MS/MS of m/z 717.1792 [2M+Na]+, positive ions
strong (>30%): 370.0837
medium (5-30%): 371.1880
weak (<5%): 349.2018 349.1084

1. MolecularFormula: C16H17N3O4S
2. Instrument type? Bruker timsTOF Pro 2
3. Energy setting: 20 eV
4. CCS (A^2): 248.9
